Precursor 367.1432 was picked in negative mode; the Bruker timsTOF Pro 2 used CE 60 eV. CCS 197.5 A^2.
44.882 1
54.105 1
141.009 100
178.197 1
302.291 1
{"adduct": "[M-H]-", "formula": "C18H25ClN2O4", "groups": "carboxylic acid; amide; tertiary amine; benzene ring; piperidine; aryl chloride", "smiles": "Cc1ccc(Cl)c(OC(C)C(=O)N2CCC(N(C)CC(=O)O)CC2)c1"}
